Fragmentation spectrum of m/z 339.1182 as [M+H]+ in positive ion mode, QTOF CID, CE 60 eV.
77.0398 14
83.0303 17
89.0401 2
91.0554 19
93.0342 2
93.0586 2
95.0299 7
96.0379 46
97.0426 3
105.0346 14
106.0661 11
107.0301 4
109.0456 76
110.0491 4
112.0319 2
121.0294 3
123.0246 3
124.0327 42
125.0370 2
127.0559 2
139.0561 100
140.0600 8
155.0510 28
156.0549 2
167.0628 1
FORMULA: C16H19FN2O3S
PRECURSOR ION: C16H20FN2O3S+
FRAGMENTS: 139.0561 C8H8FO+; 109.0456 C7H6F+; 96.0379 C6H5F+
SMILES: COc1ccc(S(=O)(=O)N(C)CCc2ccncc2)c(C)c1F
